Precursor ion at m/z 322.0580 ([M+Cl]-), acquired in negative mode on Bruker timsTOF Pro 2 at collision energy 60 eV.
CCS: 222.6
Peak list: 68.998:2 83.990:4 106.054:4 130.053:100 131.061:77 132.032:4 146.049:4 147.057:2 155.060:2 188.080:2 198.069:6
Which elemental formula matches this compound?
C12H12F3N3O2
Enter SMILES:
Cc1c(C(=O)NCC(O)C(F)(F)F)ccc2cncn12
Compound:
5-methyl-N-[(2S)-3,3,3-trifluoro-2-hydroxypropyl]imidazo[1,5-a]pyridine-6-carboxamide
